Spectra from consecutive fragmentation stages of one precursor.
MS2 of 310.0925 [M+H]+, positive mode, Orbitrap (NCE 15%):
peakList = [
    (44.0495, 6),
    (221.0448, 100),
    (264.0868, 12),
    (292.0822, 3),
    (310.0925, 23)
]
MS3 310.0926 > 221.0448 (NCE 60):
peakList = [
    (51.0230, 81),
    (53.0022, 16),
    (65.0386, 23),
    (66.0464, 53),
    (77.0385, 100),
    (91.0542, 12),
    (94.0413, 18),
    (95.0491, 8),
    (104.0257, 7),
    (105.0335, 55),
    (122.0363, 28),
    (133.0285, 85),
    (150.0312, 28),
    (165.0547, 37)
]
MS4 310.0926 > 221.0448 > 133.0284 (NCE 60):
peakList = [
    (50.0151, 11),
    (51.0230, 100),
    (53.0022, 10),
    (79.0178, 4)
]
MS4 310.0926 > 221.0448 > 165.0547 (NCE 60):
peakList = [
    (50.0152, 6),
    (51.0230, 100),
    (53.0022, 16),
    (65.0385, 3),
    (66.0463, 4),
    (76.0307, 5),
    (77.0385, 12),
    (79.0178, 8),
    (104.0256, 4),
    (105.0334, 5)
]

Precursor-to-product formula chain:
C14H16NO7+ -(C3H7NO2)-> C11H9O5+ -(C2O2)-> C9H9O3+
formula: C14H15NO7
class: 1-benzopyrans
smiles: COc1c(O)c(C)cc2oc(NC(C)C(=O)O)c(O)c(=O)c12
